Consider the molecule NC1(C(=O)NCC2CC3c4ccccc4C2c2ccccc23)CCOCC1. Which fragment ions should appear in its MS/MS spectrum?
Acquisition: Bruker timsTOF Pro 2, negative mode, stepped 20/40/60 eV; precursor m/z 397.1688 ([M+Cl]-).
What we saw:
352.1245 11
351.1266 19
329.0987 47
128.0716 100
83.0503 8
CCS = 200.5
